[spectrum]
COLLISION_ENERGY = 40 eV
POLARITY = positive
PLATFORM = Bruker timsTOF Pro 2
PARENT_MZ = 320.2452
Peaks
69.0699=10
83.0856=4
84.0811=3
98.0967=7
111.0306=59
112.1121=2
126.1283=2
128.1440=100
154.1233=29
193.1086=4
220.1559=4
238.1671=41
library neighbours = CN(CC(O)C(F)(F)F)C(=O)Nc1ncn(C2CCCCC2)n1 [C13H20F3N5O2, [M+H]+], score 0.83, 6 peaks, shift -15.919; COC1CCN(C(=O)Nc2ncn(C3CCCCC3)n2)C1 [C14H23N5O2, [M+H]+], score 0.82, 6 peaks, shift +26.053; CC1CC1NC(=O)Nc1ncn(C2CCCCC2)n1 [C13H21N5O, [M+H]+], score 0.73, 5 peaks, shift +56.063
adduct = [M+H]+
neutral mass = 319.2372
formula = C17H29N5O
fragments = 238.1671 C11H20N5O+; 220.1559 C11H18N5+; 154.1233 C9H16NO+; 128.1440 C8H18N+; 111.0306 C3H3N4O+; 98.0967 C6H12N+; 83.0856 C6H11+; 69.0699 C5H9+
groups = urea
name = N-(1-cyclohexyl-1H-1,2,4-triazol-3-yl)-4-ethylazepane-1-carboxamide
smiles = c1(NC(=O)N2CCCC(CC)CC2)ncn(C2CCCCC2)n1
